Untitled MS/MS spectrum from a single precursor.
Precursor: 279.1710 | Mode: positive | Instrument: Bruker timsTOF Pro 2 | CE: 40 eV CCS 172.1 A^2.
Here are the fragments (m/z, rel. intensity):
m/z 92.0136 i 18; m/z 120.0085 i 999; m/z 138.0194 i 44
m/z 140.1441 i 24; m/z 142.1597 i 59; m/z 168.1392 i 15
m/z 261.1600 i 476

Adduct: [M+H]+
Precursor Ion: C15H23N2O3+
Fragments: 261.1600 C15H21N2O2+, 142.1597 C9H20N+, 138.0194 C6H4NO3+, 120.0085 C6H2NO2+
Neutral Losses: H2O (water) to 261.1600
Formula: C15H22N2O3
Rdbe: 6
Smiles: CC(C)(C)C1CCN(C(=O)c2c[nH]c(C(=O)O)c2)CC1
